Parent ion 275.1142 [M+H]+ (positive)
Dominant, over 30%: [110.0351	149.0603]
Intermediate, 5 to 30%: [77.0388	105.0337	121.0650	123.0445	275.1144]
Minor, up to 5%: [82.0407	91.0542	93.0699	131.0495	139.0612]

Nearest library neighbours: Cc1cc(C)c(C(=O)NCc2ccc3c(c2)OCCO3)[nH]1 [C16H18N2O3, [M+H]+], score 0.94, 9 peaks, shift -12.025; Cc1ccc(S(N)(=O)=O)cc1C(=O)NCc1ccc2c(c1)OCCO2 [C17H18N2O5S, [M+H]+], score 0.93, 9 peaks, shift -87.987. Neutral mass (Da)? 274.1066. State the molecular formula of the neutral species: C13H14N4O3. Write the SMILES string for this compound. O=C(NCc1ccc2c(c1)OCCO2)Nc1cn[nH]c1. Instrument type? Bruker timsTOF Pro 2. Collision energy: 20/40/60 eV combined. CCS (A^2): 172.2.
